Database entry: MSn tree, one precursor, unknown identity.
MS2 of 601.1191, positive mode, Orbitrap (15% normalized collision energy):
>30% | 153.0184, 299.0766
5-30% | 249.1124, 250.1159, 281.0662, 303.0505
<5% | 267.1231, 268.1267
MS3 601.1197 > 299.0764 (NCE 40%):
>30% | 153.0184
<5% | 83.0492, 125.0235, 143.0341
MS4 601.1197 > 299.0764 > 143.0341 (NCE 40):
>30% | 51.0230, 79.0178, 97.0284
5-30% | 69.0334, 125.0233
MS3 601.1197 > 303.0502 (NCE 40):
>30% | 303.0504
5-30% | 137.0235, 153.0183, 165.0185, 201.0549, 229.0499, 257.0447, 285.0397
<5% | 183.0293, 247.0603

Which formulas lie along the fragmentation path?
C28H25O15+ -(C15H10O7)-> C13H15O8+ -(C7H8O4)-> C6H7O4+
C28H25O15+ -(C13H14O8)-> C15H11O7+
adduct: [M+H]+
formula: C28H24O15
class: Flavonoid glycosides
smiles: CC1OC(Oc2c(-c3ccc(O)c(O)c3)oc3cc(O)cc(O)c3c2=O)C(O)C(OC(=O)c2cc(O)c(O)c(O)c2)C1O
name: 3''-Galloylquercitrin
